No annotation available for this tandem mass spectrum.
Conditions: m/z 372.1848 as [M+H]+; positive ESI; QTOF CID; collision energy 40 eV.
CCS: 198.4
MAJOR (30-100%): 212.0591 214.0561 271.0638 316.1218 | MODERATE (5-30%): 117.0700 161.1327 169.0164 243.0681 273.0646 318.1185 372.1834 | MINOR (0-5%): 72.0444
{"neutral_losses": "C4H8 (butene) to 316.1218", "formula": "C21H26ClN3O", "smiles": "CN(C)C(=O)c1cnc(N2CCc3ccc(C(C)(C)C)cc3C2)c(Cl)c1"}
